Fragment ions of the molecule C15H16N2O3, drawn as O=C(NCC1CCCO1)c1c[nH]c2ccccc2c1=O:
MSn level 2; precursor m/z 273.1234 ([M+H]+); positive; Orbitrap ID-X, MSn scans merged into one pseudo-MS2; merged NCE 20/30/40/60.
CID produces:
1) 190.0499 <100>
2) 89.0386 <70>
3) 116.0495 <65> (C8H6N+)
4) 172.0394 <49> (C10H6NO2+)
5) 273.1238 <44> (C15H17N2O3+)
6) 102.0913 <33> (C5H12NO+)
7) 171.0554 <25> (C10H7N2O+)
8) 144.0444 <23> (C9H6NO+)
9) 63.0229 <22>
10) 85.0647 <17> (C5H9O+)
11) 128.0495 <10> (C9H6N+)
12) 67.0541 <7> (C5H7+)
13) 95.0492 <6> (C6H7O+)
14) 56.0495 <6> (C3H6N+)
